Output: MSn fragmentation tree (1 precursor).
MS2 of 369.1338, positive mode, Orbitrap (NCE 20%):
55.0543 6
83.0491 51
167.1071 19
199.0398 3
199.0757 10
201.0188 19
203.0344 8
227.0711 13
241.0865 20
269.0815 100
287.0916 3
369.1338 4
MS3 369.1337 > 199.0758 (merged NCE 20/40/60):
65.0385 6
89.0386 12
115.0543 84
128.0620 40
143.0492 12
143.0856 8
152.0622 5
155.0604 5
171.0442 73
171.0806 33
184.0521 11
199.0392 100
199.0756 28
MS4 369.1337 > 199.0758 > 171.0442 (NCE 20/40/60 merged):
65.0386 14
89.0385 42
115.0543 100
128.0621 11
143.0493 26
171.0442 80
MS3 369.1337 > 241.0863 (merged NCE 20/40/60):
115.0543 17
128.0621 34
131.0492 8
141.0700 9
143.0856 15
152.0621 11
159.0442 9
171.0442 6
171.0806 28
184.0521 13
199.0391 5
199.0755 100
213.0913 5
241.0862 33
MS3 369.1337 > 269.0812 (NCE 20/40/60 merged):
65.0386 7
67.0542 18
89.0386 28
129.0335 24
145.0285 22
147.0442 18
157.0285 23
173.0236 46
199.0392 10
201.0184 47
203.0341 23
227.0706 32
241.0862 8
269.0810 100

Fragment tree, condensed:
C21H21O6+ -(C6H8O3)-> C15H13O3+
C21H21O6+ -(C5H8O2)-> C16H13O4+
- Which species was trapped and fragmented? [M+H-H2O]+
- Neutral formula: C21H22O7
- Compound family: Furanocoumarins
- Predicted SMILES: CC=C(C)C(=O)OC(COc1c2occc2cc2ccc(=O)oc12)C(C)(C)O
- Name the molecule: Tomasin
